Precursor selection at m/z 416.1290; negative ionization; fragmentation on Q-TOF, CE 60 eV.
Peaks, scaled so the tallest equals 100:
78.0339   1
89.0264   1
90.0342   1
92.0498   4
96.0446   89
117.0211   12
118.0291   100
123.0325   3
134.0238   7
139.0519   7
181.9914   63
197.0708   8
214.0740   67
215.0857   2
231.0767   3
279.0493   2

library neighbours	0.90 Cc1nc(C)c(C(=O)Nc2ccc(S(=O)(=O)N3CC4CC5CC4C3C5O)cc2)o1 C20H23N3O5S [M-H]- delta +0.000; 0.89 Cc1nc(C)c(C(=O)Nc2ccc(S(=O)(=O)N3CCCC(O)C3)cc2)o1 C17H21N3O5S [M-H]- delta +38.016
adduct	[M-H]-
candidate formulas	C16H26ClF2NO7 (-0.7 ppm), C20H23N3O5S (+1.0 ppm), C14H28ClN3O7S (+6.3 ppm), C21H21F2N3O2S (+9.6 ppm); 167 CHNOPSFCl formulas within 10 ppm
formula	C20H23N3O5S
fragments	181.9914 C7H4NO3S-; 118.0291 C7H4NO-; 96.0446 C5H6NO-
smiles	Cc1nc(C)c(C(=O)Nc2cccc(S(=O)(=O)N3CC4CC5CC4C3C5O)c2)o1
